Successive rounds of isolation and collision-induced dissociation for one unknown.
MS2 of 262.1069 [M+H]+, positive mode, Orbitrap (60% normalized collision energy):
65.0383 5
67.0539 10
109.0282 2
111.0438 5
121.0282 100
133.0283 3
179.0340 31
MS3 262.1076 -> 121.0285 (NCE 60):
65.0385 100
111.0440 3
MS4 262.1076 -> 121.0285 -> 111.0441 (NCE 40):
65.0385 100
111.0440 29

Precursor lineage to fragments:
C14H16NO4+ -(C7H11NO2)-> C7H5O2+
What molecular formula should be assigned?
C14H15NO4
Compound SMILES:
c1cc(C(=O)N2CC=CCC2)ccc1OCC(=O)O
